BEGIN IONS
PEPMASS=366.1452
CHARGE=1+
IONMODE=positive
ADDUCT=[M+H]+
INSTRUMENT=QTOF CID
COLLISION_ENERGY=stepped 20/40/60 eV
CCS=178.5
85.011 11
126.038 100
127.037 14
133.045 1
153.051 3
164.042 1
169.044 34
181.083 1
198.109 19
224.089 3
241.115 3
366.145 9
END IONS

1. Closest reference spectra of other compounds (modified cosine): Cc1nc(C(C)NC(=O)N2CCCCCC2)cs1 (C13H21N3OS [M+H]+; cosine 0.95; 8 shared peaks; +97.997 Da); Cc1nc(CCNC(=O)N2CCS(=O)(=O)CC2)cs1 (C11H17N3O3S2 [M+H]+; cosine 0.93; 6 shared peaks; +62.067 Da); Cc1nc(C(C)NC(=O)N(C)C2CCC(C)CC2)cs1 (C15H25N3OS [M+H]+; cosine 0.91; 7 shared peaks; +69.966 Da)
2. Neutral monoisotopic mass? 365.1373
3. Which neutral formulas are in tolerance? C18H21F2N3OS (+1.6 ppm), C12H23N5O6S (+2.8 ppm), C10H22F3N5O4S (+9.5 ppm); 87 CHNOPSFCl formulas within 10 ppm
4. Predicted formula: C18H21F2N3OS
5. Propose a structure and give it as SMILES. Cc1nc(C(C)NC(=O)N2CCCC(c3ccc(F)c(F)c3)C2)cs1
